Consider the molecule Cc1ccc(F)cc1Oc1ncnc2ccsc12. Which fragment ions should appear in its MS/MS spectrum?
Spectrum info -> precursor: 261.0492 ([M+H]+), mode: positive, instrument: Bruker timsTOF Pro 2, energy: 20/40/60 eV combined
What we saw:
261.050:999 153.012:83 136.056:65 135.986:22 127.997:25 126.001:520 109.045:184 98.006:191 83.029:118 70.995:113
